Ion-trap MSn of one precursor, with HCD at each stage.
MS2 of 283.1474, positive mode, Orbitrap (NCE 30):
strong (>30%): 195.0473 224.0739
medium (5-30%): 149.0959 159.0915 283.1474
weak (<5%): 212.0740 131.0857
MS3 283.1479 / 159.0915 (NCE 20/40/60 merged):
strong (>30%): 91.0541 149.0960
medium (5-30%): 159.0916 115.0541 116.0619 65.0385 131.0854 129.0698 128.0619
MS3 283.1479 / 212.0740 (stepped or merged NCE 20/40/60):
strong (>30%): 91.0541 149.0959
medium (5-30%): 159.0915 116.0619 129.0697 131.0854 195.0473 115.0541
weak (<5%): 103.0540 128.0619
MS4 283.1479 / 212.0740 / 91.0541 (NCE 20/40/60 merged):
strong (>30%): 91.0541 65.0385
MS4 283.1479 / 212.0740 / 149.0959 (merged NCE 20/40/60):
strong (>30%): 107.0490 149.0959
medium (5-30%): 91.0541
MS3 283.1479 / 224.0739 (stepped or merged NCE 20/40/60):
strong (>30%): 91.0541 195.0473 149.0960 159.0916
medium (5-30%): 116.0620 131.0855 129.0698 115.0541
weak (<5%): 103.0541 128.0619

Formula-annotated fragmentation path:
C14H23N2O2S+, minus C4H9N gives C10H14NO2S+, minus C3H7NO2S gives C7H7+
C14H23N2O2S+, minus C3H9N gives C11H14NO2S+
Which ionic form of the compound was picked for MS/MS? [M+H]+. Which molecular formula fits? C14H22N2O2S. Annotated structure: CC(N)CCNS(=O)(=O)c1ccc2c(c1)CCCC2.
